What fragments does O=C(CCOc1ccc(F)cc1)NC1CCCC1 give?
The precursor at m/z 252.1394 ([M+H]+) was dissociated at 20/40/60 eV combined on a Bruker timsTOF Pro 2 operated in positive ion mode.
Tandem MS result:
69.0709:7[C5H9+] 72.0453:25[C3H6NO+] 74.0160:8 75.0236:17 77.0393:11 83.0303:3[C5H4F+] 86.0973:71[C5H12N+] 95.0299:88[C6H4F+] 97.0456:34[C6H6F+] 109.0454:5[C7H6F+] 121.0456:2[C8H6F+] 125.0403:80[C7H6FO+] 139.0562:2[C8H8FO+] 140.1074:46[C8H14NO+] 149.0403:2[C9H6FO+] 166.0665:2[C9H9FNO+] 167.0508:100[C9H8FO2+] 184.0772:27[C9H11FNO2+] 252.1400:79[C14H19FNO2+]
